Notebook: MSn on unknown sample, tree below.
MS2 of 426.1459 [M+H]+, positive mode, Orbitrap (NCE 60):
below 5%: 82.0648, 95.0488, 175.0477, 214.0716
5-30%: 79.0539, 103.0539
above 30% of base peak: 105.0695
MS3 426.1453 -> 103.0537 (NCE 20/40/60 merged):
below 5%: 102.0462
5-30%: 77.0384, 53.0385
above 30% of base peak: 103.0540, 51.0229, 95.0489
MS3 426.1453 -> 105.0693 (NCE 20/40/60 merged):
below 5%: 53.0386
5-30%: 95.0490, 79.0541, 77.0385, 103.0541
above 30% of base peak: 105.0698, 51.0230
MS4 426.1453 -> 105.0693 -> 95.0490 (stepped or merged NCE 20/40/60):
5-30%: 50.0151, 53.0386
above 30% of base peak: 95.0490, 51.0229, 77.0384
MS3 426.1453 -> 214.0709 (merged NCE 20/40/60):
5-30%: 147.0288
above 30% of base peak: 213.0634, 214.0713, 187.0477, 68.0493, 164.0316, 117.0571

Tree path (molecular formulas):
C20H23F3N3O2S+ -(C12H16F3N3O2S)-> C8H7+
C20H23F3N3O2S+ -(C12H14F3N3O2S)-> C8H9+
FORMULA: C20H22F3N3O2S
SMILES: O=S(=O)(CCc1ccccc1)N1CCC2CN(c3ccc(C(F)(F)F)cn3)CC21
